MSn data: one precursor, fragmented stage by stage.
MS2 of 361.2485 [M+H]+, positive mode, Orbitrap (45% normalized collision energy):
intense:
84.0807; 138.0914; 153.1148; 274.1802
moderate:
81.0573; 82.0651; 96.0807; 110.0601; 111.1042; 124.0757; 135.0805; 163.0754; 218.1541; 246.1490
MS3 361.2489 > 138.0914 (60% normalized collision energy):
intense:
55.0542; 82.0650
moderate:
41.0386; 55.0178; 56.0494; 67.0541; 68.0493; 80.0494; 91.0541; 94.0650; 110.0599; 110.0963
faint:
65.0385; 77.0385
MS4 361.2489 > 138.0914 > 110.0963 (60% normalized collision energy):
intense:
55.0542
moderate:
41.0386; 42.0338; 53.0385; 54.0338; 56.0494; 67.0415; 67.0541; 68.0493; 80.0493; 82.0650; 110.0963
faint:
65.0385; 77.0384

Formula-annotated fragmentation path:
C21H33N2O3+ -(C13H21NO2)-> C8H12NO+ -(CO)-> C7H12N+
Question: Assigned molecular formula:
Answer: C21H32N2O3
Question: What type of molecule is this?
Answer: Organoheterocyclic compounds > Piperidines > N-acylpiperidines
Question: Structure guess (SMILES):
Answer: Cc1cc(C)cc(OCC(=O)N2CCCCC2CCN2CCOCC2)c1
